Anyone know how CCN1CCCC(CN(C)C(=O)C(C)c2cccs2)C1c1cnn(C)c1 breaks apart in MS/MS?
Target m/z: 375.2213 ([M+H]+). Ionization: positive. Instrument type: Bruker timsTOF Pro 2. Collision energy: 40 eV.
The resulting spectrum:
# S (30-100%)
95.0608 / 135.0921 / 206.1655
# M (5-30%)
108.0813 / 110.0969 / 111.0267 / 124.1127 / 149.1078 / 161.1078 / 163.1234 / 192.1500
# W (0-5%)
93.0454 / 94.0655 / 106.0655 / 107.0735 / 120.0689 / 139.0210 / 302.1693
